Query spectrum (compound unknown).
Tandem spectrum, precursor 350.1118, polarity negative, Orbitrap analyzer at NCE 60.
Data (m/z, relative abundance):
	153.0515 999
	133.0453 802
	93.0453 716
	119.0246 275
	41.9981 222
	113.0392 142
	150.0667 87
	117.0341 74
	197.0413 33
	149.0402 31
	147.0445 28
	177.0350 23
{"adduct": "[M-H]-", "neutral_mass": "351.1195", "precursor_ion": "C17H15F3N3O2-", "fragments": "153.0515 C9H7F2-, 150.0667 C7H8N3O-, 133.0453 C9H6F-, 119.0246 C6H3N2O-, 113.0392 C9H5-, 93.0453 C5H5N2-, 41.9981 CNO-", "diagnostic_ions": "41.9981 = cyanate", "formula": "C17H16F3N3O2", "rdbe": "10", "groups": "amide, benzene ring, pyridine, trifluoromethyl", "smiles": "C(=O)(NC)c1ccc(NC(=O)C(C)c2ccc(C(F)(F)F)cc2)nc1"}
